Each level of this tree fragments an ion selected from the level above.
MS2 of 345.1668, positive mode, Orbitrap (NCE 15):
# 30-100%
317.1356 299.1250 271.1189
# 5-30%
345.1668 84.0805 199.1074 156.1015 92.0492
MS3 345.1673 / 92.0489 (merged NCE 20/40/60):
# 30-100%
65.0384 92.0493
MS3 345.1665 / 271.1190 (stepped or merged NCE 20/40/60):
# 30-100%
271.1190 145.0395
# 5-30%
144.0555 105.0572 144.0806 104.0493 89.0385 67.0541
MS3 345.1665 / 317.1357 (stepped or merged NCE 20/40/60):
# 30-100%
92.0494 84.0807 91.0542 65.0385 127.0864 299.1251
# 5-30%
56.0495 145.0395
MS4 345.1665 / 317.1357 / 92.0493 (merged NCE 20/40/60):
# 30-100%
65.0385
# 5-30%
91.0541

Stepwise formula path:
C16H21N6O3+, minus C10H15N5O3 gives C6H6N+
C16H21N6O3+, minus C2H4 gives C14H17N6O3+, minus C8H11N5O3 gives C6H6N+
Question: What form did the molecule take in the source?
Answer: [M+H]+
Question: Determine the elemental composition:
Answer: C16H20N6O3
Question: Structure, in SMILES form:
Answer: c1ccc(-n2nnc(C(=O)NC3CCN(C(=O)OCC)CC3)n2)cc1
